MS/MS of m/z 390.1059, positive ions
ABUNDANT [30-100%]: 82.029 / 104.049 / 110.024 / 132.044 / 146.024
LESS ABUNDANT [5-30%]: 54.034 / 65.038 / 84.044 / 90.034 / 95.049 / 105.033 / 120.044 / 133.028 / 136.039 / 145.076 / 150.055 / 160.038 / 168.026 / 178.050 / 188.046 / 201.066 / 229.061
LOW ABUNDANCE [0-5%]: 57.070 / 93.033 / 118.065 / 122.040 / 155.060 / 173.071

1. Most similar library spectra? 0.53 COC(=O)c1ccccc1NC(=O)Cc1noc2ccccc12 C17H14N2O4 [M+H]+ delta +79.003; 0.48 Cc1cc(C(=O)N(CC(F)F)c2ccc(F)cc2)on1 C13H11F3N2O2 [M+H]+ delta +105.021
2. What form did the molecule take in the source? [M+H]+
3. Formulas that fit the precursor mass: C19H14F3N3O3 (-0.3 ppm), C15H26Cl2FNO3S (-2.1 ppm), C16H21ClFN3O3S (+2.6 ppm), C12H21ClFN3O8 (-3.8 ppm), C17H19F3NO4P (-4.5 ppm); 76 CHNOPSFCl formulas within 5 ppm
4. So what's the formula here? C19H14F3N3O3
5. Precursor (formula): C19H15F3N3O3+
6. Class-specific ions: 105.033 = benzoyl
7. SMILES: Cc1cc(C(=O)Nc2cccc(C(=O)Nc3cccc(C(F)(F)F)c3)c2)on1
8. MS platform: Orbitrap ID-X
9. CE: NCE 60
